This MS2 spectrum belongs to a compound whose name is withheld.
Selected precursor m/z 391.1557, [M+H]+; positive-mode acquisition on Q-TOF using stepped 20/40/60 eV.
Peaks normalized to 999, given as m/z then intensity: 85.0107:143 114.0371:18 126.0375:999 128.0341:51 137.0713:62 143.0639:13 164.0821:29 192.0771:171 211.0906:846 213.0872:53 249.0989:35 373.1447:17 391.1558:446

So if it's [M+H]+, the molecule itself is 391.1557 - 1.0073 = 390.1484 Da.
126 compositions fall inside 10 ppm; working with C17H22N6O3S (+2.6 ppm; RDBE 10).
Major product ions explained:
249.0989 C11H13N4O3+, loss of C6H10N2S
211.0906 C10H15N2OS+, loss of C7H8N4O2
192.0771 C9H10N3O2+, loss of C8H13N3OS
126.0375 C6H8NS+, loss of C11H15N5O3
Bond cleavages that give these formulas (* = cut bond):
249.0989 *C(=O)CCCn1cnc2c1c(=O)n(C)c(=O)n2C
211.0906 *CCCC(=O)NCCc1csc(C)n1
126.0375 *CCc1csc(C)n1
Everything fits Cc1nc(CCNC(=O)CCCn2cnc3c2c(=O)n(C)c(=O)n3C)cs1, a C17H22N6O3S molecule.
